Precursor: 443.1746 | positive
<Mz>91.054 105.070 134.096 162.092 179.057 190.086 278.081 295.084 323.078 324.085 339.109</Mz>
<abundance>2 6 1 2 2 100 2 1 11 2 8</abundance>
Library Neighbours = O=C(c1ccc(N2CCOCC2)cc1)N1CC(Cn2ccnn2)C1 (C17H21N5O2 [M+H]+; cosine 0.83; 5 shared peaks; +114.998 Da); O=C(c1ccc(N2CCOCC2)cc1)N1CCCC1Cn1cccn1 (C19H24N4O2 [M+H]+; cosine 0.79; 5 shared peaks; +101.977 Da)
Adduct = [M+H]+
Neutral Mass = 442.1675
Candidate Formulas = C22H26N4O4S (-0.3 ppm), C23H19FN8O (+1.7 ppm), C23H22N8S (-3.4 ppm); 110 CHNOPSFCl formulas within 5 ppm
Formula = C22H26N4O4S
Rdbe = 12
Smiles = O=C(NCCN1c2ccccc2N(C2CC2)S1(=O)=O)c1ccc(N2CCOCC2)cc1
Name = N-[2-(3-cyclopropyl-2,2-dioxo-1,3-dihydro-2lambda6,1,3-benzothiadiazol-1-yl)ethyl]-4-(morpholin-4-yl)benzamide
Instrument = Orbitrap ID-X
Collision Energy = NCE 60%
